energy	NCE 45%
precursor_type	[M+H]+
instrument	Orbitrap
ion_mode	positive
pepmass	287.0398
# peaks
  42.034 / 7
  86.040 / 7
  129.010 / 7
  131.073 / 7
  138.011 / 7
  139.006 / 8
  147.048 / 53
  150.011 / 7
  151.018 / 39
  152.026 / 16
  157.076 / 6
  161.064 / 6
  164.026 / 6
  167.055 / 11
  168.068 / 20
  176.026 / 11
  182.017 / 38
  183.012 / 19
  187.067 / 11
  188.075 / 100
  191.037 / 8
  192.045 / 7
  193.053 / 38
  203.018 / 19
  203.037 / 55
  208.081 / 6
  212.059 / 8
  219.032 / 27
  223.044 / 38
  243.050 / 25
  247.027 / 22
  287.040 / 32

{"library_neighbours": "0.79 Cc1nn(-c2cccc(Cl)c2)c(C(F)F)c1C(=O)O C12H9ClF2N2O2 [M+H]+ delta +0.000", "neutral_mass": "286.0321", "formula": "C12H9ClF2N2O2", "precursor_ion": "C12H10ClF2N2O2+", "smiles": "Cc1nn(-c2ccccc2Cl)c(C(F)F)c1C(=O)O"}
